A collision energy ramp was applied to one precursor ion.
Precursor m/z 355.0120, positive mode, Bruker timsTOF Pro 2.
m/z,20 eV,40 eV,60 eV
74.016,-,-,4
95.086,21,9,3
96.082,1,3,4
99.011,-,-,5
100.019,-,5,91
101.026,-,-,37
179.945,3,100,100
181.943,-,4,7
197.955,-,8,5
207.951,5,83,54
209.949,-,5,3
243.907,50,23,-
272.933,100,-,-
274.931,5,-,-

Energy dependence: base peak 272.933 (C8H6BrN2O2S+) at low CE -> 179.945 (C7H3BrN+) at high CE.
1. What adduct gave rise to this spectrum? [M+H]+
2. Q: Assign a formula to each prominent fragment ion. 272.933 C8H6BrN2O2S+, 243.907 C7H3BrNO2S+, 179.945 C7H3BrN+, 101.026 C7H3N+, 100.019 C7H2N+, 95.086 C7H11+
3. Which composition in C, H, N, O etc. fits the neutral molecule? C14H15BrN2O2S
4. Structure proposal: CC1=C(C)CN(S(=O)(=O)c2ccc(C#N)c(Br)c2)CC1
